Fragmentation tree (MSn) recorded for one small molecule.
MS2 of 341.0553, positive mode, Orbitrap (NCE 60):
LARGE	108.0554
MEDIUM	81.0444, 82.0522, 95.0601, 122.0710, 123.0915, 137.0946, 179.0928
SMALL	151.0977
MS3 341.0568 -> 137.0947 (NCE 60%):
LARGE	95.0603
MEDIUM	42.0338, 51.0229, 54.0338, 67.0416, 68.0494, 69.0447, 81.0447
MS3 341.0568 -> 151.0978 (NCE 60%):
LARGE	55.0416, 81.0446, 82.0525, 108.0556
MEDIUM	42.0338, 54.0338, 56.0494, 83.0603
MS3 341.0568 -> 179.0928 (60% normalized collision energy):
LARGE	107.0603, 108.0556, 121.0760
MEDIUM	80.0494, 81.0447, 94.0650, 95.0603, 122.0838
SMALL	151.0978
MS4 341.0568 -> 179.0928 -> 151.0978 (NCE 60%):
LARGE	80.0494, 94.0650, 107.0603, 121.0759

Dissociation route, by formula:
C14H15Cl2N4O2+ -(C7H4Cl2O2)-> C7H11N4+
C14H15Cl2N4O2+ -(C6H4Cl2O)-> C8H11N4O+ -(CO)-> C7H11N4+
- Identify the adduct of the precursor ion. [M+H]+
- Provide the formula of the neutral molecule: C14H14Cl2N4O2
- Write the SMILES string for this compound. CC(Oc1cc(Cl)ccc1Cl)C(=O)NN=Cc1ccnn1C
